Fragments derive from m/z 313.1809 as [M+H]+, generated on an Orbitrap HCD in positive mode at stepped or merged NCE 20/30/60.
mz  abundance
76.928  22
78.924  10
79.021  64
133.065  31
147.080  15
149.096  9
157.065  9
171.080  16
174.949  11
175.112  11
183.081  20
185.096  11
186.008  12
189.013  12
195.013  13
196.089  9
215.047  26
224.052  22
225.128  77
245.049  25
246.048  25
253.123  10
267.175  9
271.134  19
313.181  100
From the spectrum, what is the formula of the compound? C20H24O3
Identify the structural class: Oxosteroids
Proposed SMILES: CC(C)c1ccc2c(c1O)CCC1C3=C(CCC21C)C(=O)OC3
Annotated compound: Triptophenolide
Which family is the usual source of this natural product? Celastraceae
